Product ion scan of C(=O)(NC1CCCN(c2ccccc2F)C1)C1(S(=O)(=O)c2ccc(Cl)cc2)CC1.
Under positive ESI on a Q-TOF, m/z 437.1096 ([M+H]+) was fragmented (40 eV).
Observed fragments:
Mass  abundance  assignment
122.0405  5  C7H5FN+
124.0561  6  C7H7FN+
136.0560  2  C8H7FN+
138.9948  4
150.0717  9  C9H9FN+
176.0871  3  C11H11FN+
178.1031  100  C11H13FN+
326.0614  7  C15H17ClNO3S+
Ion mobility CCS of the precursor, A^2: 204.0
